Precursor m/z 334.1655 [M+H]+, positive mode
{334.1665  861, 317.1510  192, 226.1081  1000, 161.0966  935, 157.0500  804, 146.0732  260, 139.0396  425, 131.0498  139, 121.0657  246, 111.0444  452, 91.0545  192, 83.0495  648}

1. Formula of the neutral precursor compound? C18H23NO5
2. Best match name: (1R,2S,3R)-5-[2-(4-methoxyphenyl)pyrrolidine-1-carbonyl]cyclohex-4-ene-1,2,3-triol
3. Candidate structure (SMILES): COc1ccc(C2CCCN2C(=O)C2=CC(O)C(O)C(O)C2)cc1
4. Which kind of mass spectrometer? Bruker timsTOF Pro 2
5. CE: stepped 20/40/60 eV
6. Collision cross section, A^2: 176.1
